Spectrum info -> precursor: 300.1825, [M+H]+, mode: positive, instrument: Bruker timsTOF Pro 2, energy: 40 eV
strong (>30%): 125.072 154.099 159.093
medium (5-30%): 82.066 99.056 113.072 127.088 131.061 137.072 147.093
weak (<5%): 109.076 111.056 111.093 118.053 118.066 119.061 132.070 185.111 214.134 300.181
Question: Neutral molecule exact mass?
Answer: 299.1746
Question: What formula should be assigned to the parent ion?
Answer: C16H22N5O+
Question: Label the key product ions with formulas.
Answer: 159.093 C10H11N2+; 154.099 C7H12N3O+; 147.093 C9H11N2+; 125.072 C6H9N2O+; 99.056 C4H7N2O+
Question: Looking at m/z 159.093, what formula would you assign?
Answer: C10H11N2+
Question: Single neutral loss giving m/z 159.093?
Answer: C6H11N3O
Question: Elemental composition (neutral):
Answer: C16H21N5O
Question: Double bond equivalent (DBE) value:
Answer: 9
Question: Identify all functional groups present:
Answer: tertiary amine, urea, benzene ring, imidazole
Question: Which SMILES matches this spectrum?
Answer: CCn1c(CN2CC(N3CCNC3=O)C2)nc2ccccc21
